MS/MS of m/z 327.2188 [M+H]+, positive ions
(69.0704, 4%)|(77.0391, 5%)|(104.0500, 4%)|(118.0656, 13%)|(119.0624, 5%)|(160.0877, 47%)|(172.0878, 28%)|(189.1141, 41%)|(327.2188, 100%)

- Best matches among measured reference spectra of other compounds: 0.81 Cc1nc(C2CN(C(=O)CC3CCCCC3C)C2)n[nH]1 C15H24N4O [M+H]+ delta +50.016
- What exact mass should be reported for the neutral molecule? 326.2107
- Proposed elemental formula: C19H26N4O
- Are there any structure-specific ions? 77.0391 = phenyl
- Structure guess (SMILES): Cn1c(CNC(=O)C2CCCCCCC2)nnc1-c1ccccc1
- Compound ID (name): N-[(4-methyl-5-phenyl-4H-1,2,4-triazol-3-yl)methyl]cyclooctanecarboxamide
- Instrument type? Bruker timsTOF Pro 2
- Collision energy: stepped 20/40/60 eV
- Collision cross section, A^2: 188.3
